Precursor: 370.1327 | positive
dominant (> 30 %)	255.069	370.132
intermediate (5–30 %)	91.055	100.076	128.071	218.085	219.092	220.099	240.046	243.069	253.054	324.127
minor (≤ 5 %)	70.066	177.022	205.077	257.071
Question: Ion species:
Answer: [M+H]+
Question: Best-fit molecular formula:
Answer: C20H20ClN3O2
Question: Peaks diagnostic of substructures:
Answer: 91.055 = benzyl/tropylium; 70.066 = pyrrolinium (proline/pyrrolidine immonium)
Question: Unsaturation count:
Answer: 12
Question: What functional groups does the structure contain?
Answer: carboxylic acid; tertiary amine; benzene ring; pyrrolidine; imidazole; aryl chloride
Question: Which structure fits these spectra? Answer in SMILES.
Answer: O=C(O)C1CCCN1Cc1nc2cc(Cl)ccc2n1Cc1ccccc1
Question: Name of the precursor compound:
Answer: (2R)-1-[(1-benzyl-5-chloro-1H-1,3-benzodiazol-2-yl)methyl]pyrrolidine-2-carboxylic acid
Question: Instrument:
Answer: Bruker timsTOF Pro 2
Question: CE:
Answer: stepped 20/40/60 eV
Question: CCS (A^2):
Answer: 187.6
